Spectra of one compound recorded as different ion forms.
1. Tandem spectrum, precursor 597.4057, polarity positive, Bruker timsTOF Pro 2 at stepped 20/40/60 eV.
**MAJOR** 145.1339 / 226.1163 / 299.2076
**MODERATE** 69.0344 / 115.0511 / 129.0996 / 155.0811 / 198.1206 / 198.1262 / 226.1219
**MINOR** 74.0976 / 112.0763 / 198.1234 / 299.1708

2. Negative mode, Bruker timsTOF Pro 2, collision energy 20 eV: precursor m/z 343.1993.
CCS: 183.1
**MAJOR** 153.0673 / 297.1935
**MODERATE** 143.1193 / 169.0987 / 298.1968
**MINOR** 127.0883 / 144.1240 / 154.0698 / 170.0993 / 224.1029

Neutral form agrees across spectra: 298.1992 from 597.4057 as [2M+H]+, 298.2011 from 343.1993 as [M+HCOO]-.
- State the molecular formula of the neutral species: C14H26N4O3
- Peak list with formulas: from the [M+HCOO]- precursor, 297.1935 C14H25N4O3-; 169.0987 C8H13N2O2-; 153.0673 C7H9N2O2-; 143.1193 C7H15N2O-; 127.0883 C6H11N2O-
- Report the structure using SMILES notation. CCC(C)NC(=O)C(C)NC(=O)NCCNC(=O)C1CC1
